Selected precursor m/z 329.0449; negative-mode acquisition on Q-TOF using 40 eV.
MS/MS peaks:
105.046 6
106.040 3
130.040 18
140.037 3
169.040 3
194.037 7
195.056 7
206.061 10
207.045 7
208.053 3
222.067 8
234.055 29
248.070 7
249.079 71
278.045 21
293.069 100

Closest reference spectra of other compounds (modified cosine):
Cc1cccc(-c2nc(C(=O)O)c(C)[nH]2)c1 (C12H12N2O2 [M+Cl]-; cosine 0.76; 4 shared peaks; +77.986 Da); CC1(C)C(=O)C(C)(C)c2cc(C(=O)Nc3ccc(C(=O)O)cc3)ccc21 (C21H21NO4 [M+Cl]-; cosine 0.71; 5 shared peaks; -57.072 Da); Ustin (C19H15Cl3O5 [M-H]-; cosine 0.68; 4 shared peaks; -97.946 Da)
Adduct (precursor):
[M-H]-
Which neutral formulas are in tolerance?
C12H14N2O7S (0.0 ppm), C15H11ClN4O3 (+0.6 ppm), C21H11FOS (+2.2 ppm), C12H12ClFN4O4 (-2.8 ppm), C9H13ClF2N4O5 (-6.3 ppm); 105 CHNOPSFCl formulas within 10 ppm
Best-fit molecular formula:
C15H11ClN4O3
Elemental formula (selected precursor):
C15H10ClN4O3-
Top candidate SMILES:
Cn1cnc(C=C(Cl)c2nc3cc(C(=O)O)ccc3c(=O)[nH]2)c1
